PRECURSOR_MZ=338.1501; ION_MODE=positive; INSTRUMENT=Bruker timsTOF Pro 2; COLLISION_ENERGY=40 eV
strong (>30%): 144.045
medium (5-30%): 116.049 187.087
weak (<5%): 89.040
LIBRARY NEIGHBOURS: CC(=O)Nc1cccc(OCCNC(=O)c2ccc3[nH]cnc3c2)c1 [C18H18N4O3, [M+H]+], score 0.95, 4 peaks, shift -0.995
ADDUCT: [M+H]+
FORMULA: C19H19N3O3
PRECURSOR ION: C19H20N3O3+
SMILES: c1ccc(OCCNC(=O)c2ccc3cc[nH]c3c2)cc1NC(C)=O
